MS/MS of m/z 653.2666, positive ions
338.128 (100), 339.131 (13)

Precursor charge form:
[2M+Na]+
Monoisotopic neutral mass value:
315.1383
Give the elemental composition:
C17H18FN3O2
Q: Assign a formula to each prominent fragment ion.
338.128 C17H18FN3NaO2+
What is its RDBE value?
10
MS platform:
Bruker timsTOF Pro 2
Collision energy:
20 eV
CCS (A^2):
252.4
